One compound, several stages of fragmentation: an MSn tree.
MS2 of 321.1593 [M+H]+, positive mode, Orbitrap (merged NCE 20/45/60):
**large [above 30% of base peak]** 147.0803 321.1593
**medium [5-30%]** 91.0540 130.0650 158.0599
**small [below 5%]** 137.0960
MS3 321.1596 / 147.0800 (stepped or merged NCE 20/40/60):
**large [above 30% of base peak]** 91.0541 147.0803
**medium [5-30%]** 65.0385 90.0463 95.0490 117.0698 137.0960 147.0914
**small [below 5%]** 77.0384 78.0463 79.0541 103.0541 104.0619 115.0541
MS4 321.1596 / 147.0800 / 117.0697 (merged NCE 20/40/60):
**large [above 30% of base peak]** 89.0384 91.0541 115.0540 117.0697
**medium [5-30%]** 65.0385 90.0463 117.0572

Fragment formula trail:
C20H21N2O2+, minus C10H10N2O gives C10H11O+, minus CH2O gives C9H9+
Deduce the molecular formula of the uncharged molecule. C20H20N2O2
Connectivity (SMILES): CCCc1ccc(C(=O)NCc2ccc(-c3ccoc3)nc2)cc1
